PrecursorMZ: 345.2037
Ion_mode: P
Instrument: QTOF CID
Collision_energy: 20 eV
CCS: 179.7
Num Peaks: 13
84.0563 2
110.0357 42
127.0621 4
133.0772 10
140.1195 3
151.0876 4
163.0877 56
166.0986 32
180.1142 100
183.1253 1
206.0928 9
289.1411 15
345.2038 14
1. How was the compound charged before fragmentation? [M+H]+
2. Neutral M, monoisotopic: 344.1961
3. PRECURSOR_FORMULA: C17H25N6O2+
4. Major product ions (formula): 289.1411 C13H17N6O2+, 180.1142 C9H14N3O+, 166.0986 C8H12N3O+, 163.0877 C9H11N2O+, 110.0357 C4H4N3O+
5. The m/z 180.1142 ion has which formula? C9H14N3O+
6. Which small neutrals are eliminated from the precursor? C4H8 (butene) to 289.1411
7. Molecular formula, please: C17H24N6O2
8. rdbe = 9
9. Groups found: urea; pyrazole; pyrimidine
10. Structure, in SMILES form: CC(C)(C)n1nccc1NC(=O)NC1(c2ncccn2)CCOCC1
11. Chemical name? 3-(1-tert-butyl-1H-pyrazol-5-yl)-1-[4-(pyrimidin-2-yl)oxan-4-yl]urea
